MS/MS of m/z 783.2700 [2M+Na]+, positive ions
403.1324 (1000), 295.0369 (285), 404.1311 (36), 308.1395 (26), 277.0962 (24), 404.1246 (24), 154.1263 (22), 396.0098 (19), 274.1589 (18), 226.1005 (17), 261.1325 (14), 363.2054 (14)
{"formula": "C18H24N2O5S", "smiles": "COc1ccc(S(N)(=O)=O)c(OC)c1C(=O)N1CC2(CCC2)C1C1CC1", "name": "3-{1-cyclopropyl-2-azaspiro[3.3]heptane-2-carbonyl}-2,4-dimethoxybenzene-1-sulfonamide", "instrument": "Bruker timsTOF Pro 2", "collision_energy": "60 eV", "ccs": "271.1"}
